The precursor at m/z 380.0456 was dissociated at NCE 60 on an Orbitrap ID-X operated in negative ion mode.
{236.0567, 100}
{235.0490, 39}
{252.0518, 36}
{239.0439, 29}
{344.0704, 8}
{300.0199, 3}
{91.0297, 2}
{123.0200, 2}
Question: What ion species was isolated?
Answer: [M+Cl]-
Question: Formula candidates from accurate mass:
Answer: C15H18F2NO2PS (-0.6 ppm), C14H14F3N3O2S (+0.9 ppm), C13H16ClF4NO3 (+2.1 ppm), C10H18Cl2FN5O3 (-2.5 ppm); 47 CHNOPSFCl formulas within 5 ppm
Question: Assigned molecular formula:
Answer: C14H14F3N3O2S
Question: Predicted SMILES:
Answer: FC(F)(F)c1cccc(Nc2ccc(S(=O)(=O)N(C)C)cn2)c1
